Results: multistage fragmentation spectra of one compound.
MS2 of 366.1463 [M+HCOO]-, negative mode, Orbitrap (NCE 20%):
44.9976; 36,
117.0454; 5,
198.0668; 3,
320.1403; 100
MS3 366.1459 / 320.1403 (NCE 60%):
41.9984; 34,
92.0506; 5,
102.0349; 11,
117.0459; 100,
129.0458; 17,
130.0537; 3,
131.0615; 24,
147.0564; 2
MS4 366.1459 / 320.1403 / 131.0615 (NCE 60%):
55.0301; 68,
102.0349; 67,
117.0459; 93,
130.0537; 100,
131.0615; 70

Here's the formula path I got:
C20H20N3O4-, minus CH2O2 gives C19H18N3O2-, minus C11H11NO2 gives C8H7N2-
Which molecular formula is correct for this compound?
C19H19N3O2
Write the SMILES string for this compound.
c1cccc2c1ncn2CC(=O)NCC1Cc2ccccc2CO1
